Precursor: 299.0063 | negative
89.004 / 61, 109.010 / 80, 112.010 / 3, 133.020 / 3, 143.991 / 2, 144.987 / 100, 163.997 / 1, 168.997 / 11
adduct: [M-H]-
formula: C12H10ClFN2O2S
fragments: 109.010 C6H2FO-; 89.004 C6HO-
smiles: s1cnc(C)c1NC(=O)COc1ccc(F)c(Cl)c1
instrument: Bruker timsTOF Pro 2
collision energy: 60 eV
ccs: 164.4
